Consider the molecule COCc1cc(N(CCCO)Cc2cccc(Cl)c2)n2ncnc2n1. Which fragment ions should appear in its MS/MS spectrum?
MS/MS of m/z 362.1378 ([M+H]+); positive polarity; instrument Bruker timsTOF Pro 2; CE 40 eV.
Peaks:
m/z  интенсивность
89.0391  2
112.0763  3
125.0160  100
126.0561  3
149.0703  3
154.0875  6
163.0860  2
179.0812  2
192.0892  9
193.0969  5
206.1048  6
245.0595  4
272.0702  4
273.0546  2
277.0855  6
304.0964  3
362.1383  7
CCS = 186.4
